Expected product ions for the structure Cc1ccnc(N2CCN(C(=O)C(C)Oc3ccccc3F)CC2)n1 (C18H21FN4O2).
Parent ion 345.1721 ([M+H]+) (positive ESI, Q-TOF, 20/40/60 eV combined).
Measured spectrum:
BIG PEAKS (>30%) at m/z 345.173 [C18H22FN4O2+],134.072,136.088.
MID-SIZE PEAKS (5-30%) at m/z 139.056 [C8H8FO+],122.072,110.072,162.103,179.130.
CCS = 172.6
